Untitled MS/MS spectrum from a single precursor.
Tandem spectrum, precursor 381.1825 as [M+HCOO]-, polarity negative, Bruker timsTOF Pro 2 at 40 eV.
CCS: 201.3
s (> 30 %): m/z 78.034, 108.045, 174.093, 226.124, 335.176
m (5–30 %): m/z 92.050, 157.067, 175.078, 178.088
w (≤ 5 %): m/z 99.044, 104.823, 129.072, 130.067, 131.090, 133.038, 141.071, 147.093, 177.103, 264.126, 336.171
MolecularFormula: C21H24N2O2. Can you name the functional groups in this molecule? amide, benzene ring, pyridine. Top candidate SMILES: O=C(NC1CCCOC1c1ccncc1)C1(Cc2ccccc2)CC1.
